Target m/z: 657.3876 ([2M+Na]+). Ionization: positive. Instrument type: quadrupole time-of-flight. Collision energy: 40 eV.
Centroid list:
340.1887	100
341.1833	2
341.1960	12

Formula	C19H27NO3
